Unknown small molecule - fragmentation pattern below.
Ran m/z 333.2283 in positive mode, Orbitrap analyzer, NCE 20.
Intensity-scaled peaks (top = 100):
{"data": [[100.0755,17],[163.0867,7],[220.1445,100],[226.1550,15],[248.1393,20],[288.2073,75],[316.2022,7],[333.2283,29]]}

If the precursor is [M+H]+, then M = 333.2283 - 1.0073 = 332.2210 Da.
Q: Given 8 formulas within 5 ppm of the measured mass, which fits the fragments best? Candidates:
C18H28N4O2 -0.6 ppm, 100%
C13H29ClN8 +2.0 ppm, 56%
C11H28N10S -2.7 ppm, 3%
C11H25FN10O +4.0 ppm, 48%
C15H29FN4O3 -4.0 ppm, 13%
The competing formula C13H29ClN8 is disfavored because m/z 288.2073, explained by C18H28N4O2 as C17H26N3O+, is not a subformula ion of it.
Fragment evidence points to C18H28N4O2; deviation -0.6 ppm, 7 rings plus double bonds.
Sub-formulas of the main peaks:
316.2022 C18H26N3O2+, loss of ammonia (H3N)
288.2073 C17H26N3O+, loss of formamide (or NH3 + CO) (CH3NO)
248.1393 C13H18N3O2+, loss of C5H11N
220.1445 C12H18N3O+, loss of C6H11NO
163.0867 C9H11N2O+, loss of C9H18N2O
100.0755 C5H10NO+, loss of C13H19N3O
Explained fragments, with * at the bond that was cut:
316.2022 *C(=O)C1(NC(=O)c2ccnn2C2CCCC2)CCC(C)(C)CC1
288.2073 *C1(NC(=O)c2ccnn2C2CCCC2)CCC(C)(C)CC1
248.1393 *C(=O)C1(NC(=O)c2ccnn2*)CCC(C)(C)CC1
220.1445 *n1nccc1C(=O)NC1(*)CCC(C)(C)CC1
In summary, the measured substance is CC1(C)CCC(NC(=O)c2ccnn2C2CCCC2)(C(N)=O)CC1, of composition C18H28N4O2.
